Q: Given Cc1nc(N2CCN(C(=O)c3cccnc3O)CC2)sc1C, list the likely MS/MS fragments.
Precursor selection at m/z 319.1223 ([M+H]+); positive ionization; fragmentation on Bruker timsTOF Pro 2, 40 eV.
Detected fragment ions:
70.065 3 C4H8N+
94.029 14 C5H4NO+
121.040 4 C6H5N2O+
122.024 100 C6H4NO2+
129.049 8 C5H9N2S+
155.065 24 C7H11N2S+
165.067 6 C8H9N2O2+
191.082 2 C10H11N2O2+
198.107 72 C9H16N3S+
200.104 5
